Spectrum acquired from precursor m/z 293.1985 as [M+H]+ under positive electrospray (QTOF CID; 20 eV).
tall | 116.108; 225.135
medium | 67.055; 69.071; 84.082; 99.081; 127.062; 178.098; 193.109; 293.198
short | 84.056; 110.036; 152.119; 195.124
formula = C15H24N4O2
smiles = C1CCC1(COC)NC(=O)Nc1cnn(C(C)C2CC2)c1
